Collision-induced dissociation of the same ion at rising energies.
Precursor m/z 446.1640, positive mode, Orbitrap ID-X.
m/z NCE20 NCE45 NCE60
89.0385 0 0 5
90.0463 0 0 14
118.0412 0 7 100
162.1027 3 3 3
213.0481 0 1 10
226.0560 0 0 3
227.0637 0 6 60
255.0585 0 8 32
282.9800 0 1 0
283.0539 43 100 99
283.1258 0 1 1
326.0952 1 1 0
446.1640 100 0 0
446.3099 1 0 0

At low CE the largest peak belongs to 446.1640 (C24H24N5O2S+); by high CE, 118.0412 (C8H6O+) is largest.
Question: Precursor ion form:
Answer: [M+H]+
Question: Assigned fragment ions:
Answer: 283.0539 C15H11N2O2S+, 255.0585 C14H11N2OS+, 227.0637 C13H11N2S+, 118.0412 C8H6O+, 90.0463 C7H6+
Question: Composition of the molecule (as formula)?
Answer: C24H23N5O2S
Question: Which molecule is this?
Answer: 1-({4-[4-(PYRIDIN-2-YL)PIPERAZINE-1-CARBONYL]PHENYL}METHYL)-1H,2H,3H-PYRIDO[2,3-B][1,4]THIAZIN-2-ONE
Question: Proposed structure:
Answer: O=C(c1ccc(CN2C(=O)CSc3ncccc32)cc1)N1CCN(c2ccccn2)CC1
